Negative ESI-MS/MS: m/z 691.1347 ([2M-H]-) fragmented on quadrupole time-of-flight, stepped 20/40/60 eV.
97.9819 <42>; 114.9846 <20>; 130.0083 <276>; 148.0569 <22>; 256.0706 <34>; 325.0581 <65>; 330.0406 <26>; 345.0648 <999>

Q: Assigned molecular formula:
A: C13H13F3N4O2S
Q: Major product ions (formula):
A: 130.0083 C3H4N3OS-, 97.9819 C2N3S-
Q: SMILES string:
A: COc1nnc(NC(=O)NCc2ccccc2CC(F)(F)F)s1
